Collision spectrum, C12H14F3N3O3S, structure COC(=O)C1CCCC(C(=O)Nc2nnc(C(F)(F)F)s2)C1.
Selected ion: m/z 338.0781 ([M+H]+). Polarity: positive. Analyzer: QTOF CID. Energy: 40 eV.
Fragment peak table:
      Mass  rel. int.      label
================================
    81.070        100      C6H9+
   109.066         24
   141.092         15   C8H13O2+
    79.055          7      C6H7+
   195.978          6 C4HF3N3OS+
   169.087          4   C9H13O3+
   170.000          2
CCS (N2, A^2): 167.6
